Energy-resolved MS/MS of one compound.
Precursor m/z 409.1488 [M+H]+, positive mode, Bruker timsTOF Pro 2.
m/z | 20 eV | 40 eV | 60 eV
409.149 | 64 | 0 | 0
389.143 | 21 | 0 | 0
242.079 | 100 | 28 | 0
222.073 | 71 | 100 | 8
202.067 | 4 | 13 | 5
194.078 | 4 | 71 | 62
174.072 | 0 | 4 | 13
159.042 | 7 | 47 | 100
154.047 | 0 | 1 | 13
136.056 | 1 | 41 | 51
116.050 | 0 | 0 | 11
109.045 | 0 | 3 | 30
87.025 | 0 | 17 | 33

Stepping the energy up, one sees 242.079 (C12H11F3NO+) lose its lead to 159.042 (C8H6F3+).
Question: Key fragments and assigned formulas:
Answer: 389.143 C19H19F2N4O3+; 242.079 C12H11F3NO+; 159.042 C8H6F3+; 109.045 C7H6F+
Question: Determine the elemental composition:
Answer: C19H19F3N4O3
Question: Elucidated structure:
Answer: CCn1nc(C(=O)NC2CC(=O)N(Cc3ccccc3C(F)(F)F)C2)ccc1=O
